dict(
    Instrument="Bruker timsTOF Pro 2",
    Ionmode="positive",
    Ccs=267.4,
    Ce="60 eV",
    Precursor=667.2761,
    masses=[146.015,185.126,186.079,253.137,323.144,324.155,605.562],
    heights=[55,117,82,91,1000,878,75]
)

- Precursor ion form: [2M+Na]+
- Chemical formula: C18H18N4O2
- Candidate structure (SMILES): CC(C)(c1nc(-c2ccc(Oc3ncccn3)cc2)no1)C1CC1
